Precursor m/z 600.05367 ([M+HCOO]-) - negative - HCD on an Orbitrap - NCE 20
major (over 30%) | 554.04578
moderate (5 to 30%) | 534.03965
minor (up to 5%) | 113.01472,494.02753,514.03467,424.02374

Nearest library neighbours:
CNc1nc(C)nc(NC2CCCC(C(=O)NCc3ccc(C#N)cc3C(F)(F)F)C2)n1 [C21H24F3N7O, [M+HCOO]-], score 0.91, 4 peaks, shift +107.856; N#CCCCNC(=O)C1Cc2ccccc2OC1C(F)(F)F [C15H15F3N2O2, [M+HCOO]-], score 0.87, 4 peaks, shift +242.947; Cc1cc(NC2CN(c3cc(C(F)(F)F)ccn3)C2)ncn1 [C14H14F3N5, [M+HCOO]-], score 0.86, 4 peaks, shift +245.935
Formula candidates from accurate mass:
C22H15F5N5O3PS (+0.2 ppm), C22H17Cl2F6N3O3 (+0.6 ppm), C15H16F3N9O7S2 (-2.1 ppm), C15H23Cl2F4NO12 (+3.8 ppm), C21H21Cl2FN7O2PS (-3.9 ppm); 355 CHNOPSFCl formulas within 5 ppm
Which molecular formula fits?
C22H17Cl2F6N3O3
What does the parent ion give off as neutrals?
CH2O2 (formic acid from the adduct) to 554.04578
Which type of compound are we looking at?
Benzenoids > Benzene and substituted derivatives > Benzoic acids and derivatives
Q: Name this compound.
Fluralaner
Write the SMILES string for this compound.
Cc1cc(C2=NOC(c3cc(Cl)cc(Cl)c3)(C(F)(F)F)C2)ccc1C(=O)NCC(=O)NCC(F)(F)F
